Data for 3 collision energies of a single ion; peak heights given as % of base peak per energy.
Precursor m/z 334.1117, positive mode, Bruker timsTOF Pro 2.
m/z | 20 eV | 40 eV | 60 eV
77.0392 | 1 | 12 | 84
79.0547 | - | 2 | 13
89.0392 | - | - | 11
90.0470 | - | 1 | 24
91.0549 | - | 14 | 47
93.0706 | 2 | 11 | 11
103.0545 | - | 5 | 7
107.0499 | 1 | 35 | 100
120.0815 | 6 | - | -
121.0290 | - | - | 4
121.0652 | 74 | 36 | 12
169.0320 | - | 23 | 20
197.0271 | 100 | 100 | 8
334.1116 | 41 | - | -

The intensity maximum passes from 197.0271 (C9H9O3S+) at low energy to 107.0499 (C7H7O+) at high energy.
Ionized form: [M+H]+. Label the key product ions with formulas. 197.0271 C9H9O3S+, 169.0320 C8H9O2S+, 121.0652 C8H9O+, 107.0499 C7H7O+, 93.0706 C7H9+, 91.0549 C7H7+, 90.0470 C7H6+, 89.0392 C7H5+. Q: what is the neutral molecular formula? C17H19NO4S. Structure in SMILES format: Cc1ccc(S(C)(=O)=O)cc1C(=O)N1CCCc2occc2C1.
